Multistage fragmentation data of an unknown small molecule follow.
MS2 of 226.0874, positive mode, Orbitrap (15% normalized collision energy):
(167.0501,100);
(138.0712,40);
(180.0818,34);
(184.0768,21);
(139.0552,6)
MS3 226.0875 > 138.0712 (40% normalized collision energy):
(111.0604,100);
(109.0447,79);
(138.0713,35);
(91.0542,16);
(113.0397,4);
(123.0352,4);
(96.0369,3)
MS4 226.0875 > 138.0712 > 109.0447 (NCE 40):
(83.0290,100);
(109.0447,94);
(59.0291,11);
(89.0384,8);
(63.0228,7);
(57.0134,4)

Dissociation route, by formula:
C11H13FNO3+ -(C3H4O3)-> C8H9FN+ -(CH3N)-> C7H6F+
{"adduct": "[M+H]+", "formula": "C11H12FNO3", "smiles": "CC(=O)NC(C(=O)O)c1ccc(F)c(C)c1", "name": "2-acetamido-2-(4-fluoro-3-methylphenyl)acetic acid"}
